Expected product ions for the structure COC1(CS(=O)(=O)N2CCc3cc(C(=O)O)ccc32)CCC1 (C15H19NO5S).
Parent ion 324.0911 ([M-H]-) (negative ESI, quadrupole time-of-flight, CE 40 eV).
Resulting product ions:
MZ | rel. int. | Ion
----- | ----- | -----
116.051 | 18.9 | C8H6N-
117.059 | 100.0 | C8H7N-
132.046 | 3.0 | C8H6NO-
133.053 | 2.5 | C8H7NO-
160.041 | 10.4 | C9H6NO2-
161.049 | 49.3 | C9H7NO2-
163.044 | 8.9 | C6H11O3S-
181.021 | 2.4 | C8H7NO2S-
